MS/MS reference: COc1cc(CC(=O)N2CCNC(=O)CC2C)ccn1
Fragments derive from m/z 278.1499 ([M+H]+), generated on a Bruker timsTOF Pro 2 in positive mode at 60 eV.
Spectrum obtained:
150.055 100 C8H8NO2+
135.032 37 C7H5NO2+
123.069 17 C7H9NO+
122.061 9 C7H8NO+
118.029 87 C7H4NO+
113.071 20 C5H9N2O+
107.037 18 C6H5NO+
94.066 11 C6H8N+
91.018 17 C6H3O+
90.034 83 C6H4N+
87.056 20 C3H7N2O+
86.060 9 C4H8NO+
80.050 12 C5H6N+
79.042 35 C5H5N+
71.060 8 C3H7N2+
70.028 11 C3H4NO+
CCS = 159.6
